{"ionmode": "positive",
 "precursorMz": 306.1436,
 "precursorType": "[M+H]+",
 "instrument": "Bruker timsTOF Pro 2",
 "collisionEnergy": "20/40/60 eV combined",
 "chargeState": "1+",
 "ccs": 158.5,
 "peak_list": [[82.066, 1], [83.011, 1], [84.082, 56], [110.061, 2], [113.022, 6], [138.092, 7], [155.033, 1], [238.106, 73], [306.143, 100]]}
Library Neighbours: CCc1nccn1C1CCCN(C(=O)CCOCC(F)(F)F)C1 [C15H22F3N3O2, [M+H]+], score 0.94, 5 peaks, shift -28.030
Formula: C13H18F3N3O2
Fragments: 238.106 C10H15F3NO2+; 113.022 C3H4F3O+; 84.082 C5H10N+
Groups: amide; piperidine; imidazole; trifluoromethyl
Smiles: O=C(CCOCC(F)(F)F)N1CCCC(n2ccnc2)C1
